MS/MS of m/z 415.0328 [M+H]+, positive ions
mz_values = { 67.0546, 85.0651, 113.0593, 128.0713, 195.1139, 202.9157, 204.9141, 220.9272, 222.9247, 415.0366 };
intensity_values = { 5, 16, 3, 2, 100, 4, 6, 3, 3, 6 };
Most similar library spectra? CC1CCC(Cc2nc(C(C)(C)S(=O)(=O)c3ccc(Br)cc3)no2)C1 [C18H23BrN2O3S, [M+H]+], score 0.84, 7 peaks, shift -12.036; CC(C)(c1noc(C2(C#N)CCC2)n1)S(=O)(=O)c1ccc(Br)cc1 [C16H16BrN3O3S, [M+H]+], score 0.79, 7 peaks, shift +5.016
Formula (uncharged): C16H19BrN2O4S
MS2 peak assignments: 195.1139 C10H15N2O2+; 85.0651 C5H9O+; 67.0546 C5H7+
Functional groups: sulfone; benzene ring; aryl bromide
Structure, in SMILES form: CC(C)(c1noc(C2CCOCC2)n1)S(=O)(=O)c1ccc(Br)cc1
Instrument: Bruker timsTOF Pro 2
CE: 20/40/60 eV combined
CCS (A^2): 185.2
